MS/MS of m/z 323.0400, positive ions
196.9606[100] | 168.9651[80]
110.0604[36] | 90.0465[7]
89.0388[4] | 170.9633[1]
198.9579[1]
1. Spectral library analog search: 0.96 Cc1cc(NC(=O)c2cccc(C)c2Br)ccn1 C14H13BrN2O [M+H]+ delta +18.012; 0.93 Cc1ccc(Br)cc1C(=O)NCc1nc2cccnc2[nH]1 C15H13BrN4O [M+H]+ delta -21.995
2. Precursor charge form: [M+H]+
3. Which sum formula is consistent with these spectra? C14H15BrN2O2
4. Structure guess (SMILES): Cc1cc(Br)cc(C(=O)NCc2nc(C)c(C)o2)c1
5. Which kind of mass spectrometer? Bruker timsTOF Pro 2
6. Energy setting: 40 eV
7. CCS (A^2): 171.6
